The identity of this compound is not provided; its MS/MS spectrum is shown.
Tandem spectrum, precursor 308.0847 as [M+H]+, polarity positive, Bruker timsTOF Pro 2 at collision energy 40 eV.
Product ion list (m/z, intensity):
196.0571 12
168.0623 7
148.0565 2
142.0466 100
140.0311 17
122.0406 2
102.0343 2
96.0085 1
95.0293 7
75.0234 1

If [M+H]+ is correct, the neutral compound is 308.0847 - 1.0073 = 307.0774 Da.
Elemental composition C14H11F2N3O3 (+1.9 ppm, RDBE 10), picked from 57 formulas within 10 ppm.
The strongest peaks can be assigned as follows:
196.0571 C10H8F2NO+, loss of C4H4N2O2
168.0623 C9H8F2N+, loss of C5H4N2O3
142.0466 C7H6F2N+, loss of C7H6N2O3
140.0311 C7H4F2N+, loss of C7H8N2O3
95.0293 C6H4F+, loss of C8H8FN3O3
Our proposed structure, c1(N2CCC(NC(=O)c3ccon3)C2=O)c(F)cccc1F, matches the formula C14H11F2N3O3.
